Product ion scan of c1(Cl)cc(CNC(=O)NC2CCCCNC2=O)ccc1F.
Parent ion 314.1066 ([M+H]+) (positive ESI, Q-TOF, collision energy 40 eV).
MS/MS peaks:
| m/z | rel. int. |
|---|---|
| 84.081 | 999 |
| 129.103 | 409 |
| 155.083 | 169 |
| 156.082 | 129 |
| 129.106 | 109 |
| 143.005 | 88 |
| 86.061 | 60 |
Ion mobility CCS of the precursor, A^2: 169.6
